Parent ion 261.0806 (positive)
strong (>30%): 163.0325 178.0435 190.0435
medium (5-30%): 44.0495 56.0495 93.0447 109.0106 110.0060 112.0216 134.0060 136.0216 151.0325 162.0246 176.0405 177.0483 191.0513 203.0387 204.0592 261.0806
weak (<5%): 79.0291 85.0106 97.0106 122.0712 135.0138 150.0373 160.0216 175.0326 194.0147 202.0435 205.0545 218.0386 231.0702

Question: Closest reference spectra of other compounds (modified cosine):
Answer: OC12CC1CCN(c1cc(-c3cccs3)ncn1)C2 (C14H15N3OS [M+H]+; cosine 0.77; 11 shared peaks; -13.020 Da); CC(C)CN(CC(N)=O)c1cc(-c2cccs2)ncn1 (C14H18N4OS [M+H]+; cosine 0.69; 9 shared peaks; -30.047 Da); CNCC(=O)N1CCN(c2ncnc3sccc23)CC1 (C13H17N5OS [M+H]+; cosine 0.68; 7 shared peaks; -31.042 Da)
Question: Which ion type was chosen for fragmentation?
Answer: [M+H]+
Question: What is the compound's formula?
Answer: C12H12N4OS
Question: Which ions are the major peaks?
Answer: 204.0592 C10H10N3S+; 203.0387 C9H7N4S+; 190.0435 C9H8N3S+; 178.0435 C8H8N3S+; 163.0325 C8H7N2S+; 162.0246 C8H6N2S+; 56.0495 C3H6N+; 44.0495 C2H6N+
Question: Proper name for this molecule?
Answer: 4-[6-(thiophen-2-yl)pyrimidin-4-yl]piperazin-2-one
Question: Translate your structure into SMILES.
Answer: O=C1CN(c2cc(-c3cccs3)ncn2)CCN1
Question: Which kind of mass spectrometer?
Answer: Orbitrap ID-X
Question: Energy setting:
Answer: NCE 60
